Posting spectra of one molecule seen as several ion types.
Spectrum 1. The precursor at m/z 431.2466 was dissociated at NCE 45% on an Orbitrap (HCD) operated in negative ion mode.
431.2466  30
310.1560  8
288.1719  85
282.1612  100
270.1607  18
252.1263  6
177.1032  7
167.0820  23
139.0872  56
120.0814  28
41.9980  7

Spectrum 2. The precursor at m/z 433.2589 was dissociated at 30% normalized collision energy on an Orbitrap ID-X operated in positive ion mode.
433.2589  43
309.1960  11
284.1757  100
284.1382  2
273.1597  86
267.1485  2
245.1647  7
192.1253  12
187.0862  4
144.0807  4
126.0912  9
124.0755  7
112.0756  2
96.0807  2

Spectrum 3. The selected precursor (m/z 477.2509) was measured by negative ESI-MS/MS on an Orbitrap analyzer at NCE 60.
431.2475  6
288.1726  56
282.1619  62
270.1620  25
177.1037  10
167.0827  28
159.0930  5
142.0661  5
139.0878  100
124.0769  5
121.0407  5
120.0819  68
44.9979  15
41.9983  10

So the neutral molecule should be 432.2539 from 431.2466 as [M-H]-, 432.2516 from 433.2589 as [M+H]+, 432.2527 from 477.2509 as [M+HCOO]-.
Formula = C26H32N4O2
Fragments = from the [M+HCOO]- precursor, 288.1726 C16H22N3O2-; 282.1619 C17H20N3O-; 167.0827 C8H11N2O2-; 139.0878 C7H11N2O-; 120.0819 C8H10N-
Smiles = Cc1cc(C)cc(NC(=O)CN2CCC(C(=O)NCCc3c[nH]c4ccccc34)CC2)c1
